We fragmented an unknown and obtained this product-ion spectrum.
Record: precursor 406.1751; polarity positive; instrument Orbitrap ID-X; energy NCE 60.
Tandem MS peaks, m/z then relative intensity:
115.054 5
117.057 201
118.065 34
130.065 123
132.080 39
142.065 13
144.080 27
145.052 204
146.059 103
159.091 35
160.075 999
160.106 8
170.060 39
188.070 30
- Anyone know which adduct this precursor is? [M+H]+
- Composition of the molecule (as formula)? C23H23N3O4
- Tentative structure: COc1ccc2c(ccn2CCC(=O)NC(Cc2c[nH]c3ccccc23)C(=O)O)c1
